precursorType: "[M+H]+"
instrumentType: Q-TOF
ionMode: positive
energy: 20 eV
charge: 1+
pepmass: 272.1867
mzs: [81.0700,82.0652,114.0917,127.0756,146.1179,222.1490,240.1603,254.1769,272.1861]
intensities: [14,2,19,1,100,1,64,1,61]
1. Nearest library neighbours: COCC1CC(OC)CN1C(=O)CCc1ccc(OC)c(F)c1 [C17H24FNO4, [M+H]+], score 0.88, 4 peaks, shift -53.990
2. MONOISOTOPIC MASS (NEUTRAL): 271.1784
3. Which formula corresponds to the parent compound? C14H25NO4
4. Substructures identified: amide, alcohol, methoxy, pyrrolidine
5. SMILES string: COCC1CC(OC)CN1C(=O)C1CCC(O)CC1
